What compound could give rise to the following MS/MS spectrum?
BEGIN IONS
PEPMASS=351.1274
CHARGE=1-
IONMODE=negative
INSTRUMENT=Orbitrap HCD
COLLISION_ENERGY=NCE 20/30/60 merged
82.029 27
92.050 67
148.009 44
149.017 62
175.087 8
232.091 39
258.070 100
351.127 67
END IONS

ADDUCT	[M-H]-
NEUTRAL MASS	352.1358
PRECURSOR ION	C19H19N4OS-
FRAGMENTS	258.070 C13H12N3OS-, 232.091 C12H14N3S-, 175.087 C10H11N2O-, 149.017 C7H5N2S-, 148.009 C7H4N2S-, 92.050 C6H6N-, 82.029 C4H4NO-
FORMULA	C19H20N4OS
RDBE	12
GROUPS	amide; tertiary amine; aniline nitrogen; benzene ring; piperazine; thiazole
SMILES	n1c(N2CCN(CC(=O)Nc3ccccc3)CC2)sc2ccccc12
